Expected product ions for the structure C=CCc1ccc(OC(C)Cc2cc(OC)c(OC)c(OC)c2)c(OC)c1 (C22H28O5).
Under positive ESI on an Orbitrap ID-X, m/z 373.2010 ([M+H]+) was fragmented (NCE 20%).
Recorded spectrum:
strong (>30%): 209.118
medium (5-30%): 181.086
weak (<5%): 168.079 178.099 194.094
